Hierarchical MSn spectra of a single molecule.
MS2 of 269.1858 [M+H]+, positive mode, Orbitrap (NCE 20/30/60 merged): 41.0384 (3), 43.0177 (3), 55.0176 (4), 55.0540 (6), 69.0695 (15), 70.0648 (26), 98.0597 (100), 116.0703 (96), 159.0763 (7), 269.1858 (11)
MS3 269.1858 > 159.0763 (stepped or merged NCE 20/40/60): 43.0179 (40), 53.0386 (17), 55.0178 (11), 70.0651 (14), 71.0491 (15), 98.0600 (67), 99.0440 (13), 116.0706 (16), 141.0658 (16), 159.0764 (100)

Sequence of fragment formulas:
C14H25N2O3+ -(C8H14)-> C6H11N2O3+
1. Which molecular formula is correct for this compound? C14H24N2O3
2. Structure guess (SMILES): CC(NC(=O)NC1CC(C(=O)O)C1)C1CCCCC1
